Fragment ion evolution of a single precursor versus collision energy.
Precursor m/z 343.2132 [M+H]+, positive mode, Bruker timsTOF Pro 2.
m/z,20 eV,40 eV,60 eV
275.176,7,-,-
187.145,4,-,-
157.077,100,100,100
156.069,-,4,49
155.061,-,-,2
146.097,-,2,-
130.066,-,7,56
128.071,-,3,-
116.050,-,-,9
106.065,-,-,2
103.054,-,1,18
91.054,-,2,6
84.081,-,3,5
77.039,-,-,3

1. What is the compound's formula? C19H26N4O2
2. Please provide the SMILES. CC(C)OC(=O)N1CCC(NC(c2ccccc2)c2ncc[nH]2)CC1
